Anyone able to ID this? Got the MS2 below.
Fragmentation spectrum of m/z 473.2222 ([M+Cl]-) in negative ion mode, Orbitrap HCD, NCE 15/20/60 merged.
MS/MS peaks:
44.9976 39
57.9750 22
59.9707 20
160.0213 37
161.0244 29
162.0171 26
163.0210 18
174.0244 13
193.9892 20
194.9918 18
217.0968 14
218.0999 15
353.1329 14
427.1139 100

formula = C26H34N2O4
smiles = Cc1ccc(C)c(OCC(=O)NC2CCCCC2NC(=O)COc2cc(C)ccc2C)c1
